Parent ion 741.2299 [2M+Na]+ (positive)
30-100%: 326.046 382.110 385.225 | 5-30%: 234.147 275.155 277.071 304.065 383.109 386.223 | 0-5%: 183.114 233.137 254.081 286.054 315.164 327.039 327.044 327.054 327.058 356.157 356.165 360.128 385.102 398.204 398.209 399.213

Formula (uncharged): C19H21NO4S. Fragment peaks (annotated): 326.046 C15H13NNaO4S+; 254.081 C15H12NO3+. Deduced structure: CC(C)(C)S(=O)Cc1cccc(NC(=O)c2ccc(C(=O)O)cc2)c1. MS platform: Bruker timsTOF Pro 2. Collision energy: stepped 20/40/60 eV. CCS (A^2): 271.0.
